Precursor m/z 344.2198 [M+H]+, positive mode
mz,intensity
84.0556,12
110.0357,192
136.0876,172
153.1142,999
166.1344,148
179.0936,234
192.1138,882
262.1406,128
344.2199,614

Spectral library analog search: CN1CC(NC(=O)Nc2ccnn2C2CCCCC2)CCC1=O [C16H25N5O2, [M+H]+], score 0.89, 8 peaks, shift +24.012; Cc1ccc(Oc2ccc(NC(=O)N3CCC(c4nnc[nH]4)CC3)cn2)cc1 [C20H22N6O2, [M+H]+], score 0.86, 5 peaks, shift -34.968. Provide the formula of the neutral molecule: C17H25N7O. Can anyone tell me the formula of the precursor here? C17H26N7O+. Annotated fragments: 192.1138 C10H14N3O+; 179.0936 C8H11N4O+; 153.1142 C7H13N4+. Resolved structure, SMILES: Cc1nc2n(n1)CCCC2NC(=O)Nc1ccnn1C1CCCCC1. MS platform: Bruker timsTOF Pro 2. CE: 20 eV. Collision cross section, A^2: 186.0.
